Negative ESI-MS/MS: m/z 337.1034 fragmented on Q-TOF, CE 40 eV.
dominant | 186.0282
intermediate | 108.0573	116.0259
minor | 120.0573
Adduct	[M-H]-
Formula	C14H13F3N6O
Fragments	186.0282 C7H3F3N3-, 116.0259 C6H2N3-
Groups	nitrile; pyridine; trifluoromethyl
Name	2-({[(2S,3S)-2-(1H-1,2,4-triazol-5-yl)oxolan-3-yl]methyl}amino)-6-(trifluoromethyl)pyridine-3-carbonitrile
Smiles	N#Cc1ccc(C(F)(F)F)nc1NCC1CCOC1c1ncn[nH]1
